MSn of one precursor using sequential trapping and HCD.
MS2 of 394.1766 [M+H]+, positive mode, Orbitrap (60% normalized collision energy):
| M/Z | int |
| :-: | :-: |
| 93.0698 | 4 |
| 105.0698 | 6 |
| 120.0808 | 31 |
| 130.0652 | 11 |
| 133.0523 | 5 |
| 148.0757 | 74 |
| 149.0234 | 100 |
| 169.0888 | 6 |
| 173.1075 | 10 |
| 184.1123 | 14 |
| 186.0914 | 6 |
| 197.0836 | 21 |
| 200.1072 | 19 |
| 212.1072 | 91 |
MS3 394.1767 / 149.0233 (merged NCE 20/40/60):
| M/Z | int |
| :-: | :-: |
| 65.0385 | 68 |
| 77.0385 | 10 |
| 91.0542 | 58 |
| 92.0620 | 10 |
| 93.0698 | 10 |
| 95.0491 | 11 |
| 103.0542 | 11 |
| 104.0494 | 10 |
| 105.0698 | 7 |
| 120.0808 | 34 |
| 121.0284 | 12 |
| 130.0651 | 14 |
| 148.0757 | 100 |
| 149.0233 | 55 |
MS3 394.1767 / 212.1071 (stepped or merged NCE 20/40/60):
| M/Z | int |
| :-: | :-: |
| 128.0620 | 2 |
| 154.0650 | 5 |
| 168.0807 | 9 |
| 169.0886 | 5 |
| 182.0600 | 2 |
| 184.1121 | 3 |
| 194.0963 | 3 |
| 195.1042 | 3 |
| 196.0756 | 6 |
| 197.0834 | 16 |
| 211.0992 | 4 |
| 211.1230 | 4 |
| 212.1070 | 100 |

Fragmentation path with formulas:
C22H24N3O4+, minus C14H19N3O gives C8H5O3+
C22H24N3O4+, minus C8H10N2O3 gives C14H14NO+
1. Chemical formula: C22H23N3O4
2. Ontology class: Organoheterocyclic compounds > Piperidines > N-acylpiperidines
3. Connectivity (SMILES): Cc1ccc2c(c1)C(=O)NC1(CCN(C(=O)c3ccc4c(c3)OCO4)CC1)N2C
